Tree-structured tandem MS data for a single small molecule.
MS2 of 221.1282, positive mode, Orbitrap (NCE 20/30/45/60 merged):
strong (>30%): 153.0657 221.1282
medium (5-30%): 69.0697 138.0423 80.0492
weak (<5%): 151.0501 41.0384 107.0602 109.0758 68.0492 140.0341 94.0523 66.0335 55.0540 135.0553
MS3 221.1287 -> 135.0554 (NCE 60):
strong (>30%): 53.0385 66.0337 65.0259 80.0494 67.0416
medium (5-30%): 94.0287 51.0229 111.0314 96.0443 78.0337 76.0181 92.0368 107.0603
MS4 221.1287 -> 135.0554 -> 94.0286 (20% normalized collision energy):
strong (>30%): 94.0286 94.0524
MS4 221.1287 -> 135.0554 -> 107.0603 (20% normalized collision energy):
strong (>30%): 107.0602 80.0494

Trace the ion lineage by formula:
C12H17N2O2+ -(C5H10O)-> C7H7N2O+ -(C2H3N)-> C5H4NO+
C12H17N2O2+ -(C5H10O)-> C7H7N2O+ -(CO)-> C6H7N2+
Adduct: [M+H]+
Formula: C12H16N2O2
Smiles: CN(c1cc(C(=O)O)ccn1)C1CCCC1
